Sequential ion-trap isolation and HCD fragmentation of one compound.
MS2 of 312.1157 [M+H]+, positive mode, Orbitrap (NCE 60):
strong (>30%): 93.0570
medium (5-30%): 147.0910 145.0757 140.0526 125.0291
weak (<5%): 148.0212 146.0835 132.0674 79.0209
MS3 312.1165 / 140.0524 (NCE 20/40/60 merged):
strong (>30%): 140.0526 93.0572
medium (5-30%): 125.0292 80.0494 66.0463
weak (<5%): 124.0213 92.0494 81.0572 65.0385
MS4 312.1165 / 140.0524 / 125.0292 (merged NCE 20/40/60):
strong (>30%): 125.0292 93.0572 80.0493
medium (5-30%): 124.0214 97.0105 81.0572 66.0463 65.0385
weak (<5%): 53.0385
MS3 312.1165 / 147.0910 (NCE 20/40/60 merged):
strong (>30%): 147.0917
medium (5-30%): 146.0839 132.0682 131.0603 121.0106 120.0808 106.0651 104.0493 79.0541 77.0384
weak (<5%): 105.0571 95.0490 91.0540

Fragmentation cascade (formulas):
C17H18N3OS+, minus C10H8N2O gives C7H10NS+, minus CH3 gives C6H7NS+
C17H18N3OS+, minus C8H7NOS gives C9H11N2+
1. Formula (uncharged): C17H17N3OS
2. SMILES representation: CSc1ccccc1NC(=O)Nc1cn(C)c2ccccc12
